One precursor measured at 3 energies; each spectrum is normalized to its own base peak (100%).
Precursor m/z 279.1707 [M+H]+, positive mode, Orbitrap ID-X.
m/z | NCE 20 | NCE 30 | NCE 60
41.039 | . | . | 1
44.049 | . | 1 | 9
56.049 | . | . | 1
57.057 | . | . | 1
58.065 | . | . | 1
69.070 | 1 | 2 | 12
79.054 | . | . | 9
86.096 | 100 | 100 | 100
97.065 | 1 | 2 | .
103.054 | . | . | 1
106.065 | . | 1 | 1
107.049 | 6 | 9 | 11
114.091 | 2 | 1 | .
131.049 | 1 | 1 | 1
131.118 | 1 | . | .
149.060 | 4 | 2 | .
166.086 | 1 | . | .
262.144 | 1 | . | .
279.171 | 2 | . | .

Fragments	86.096 C5H12N+; 69.070 C5H9+
Formula	C15H22N2O3
Smiles	CCC(N)(CC)C(=O)NC(CC(=O)O)c1ccccc1
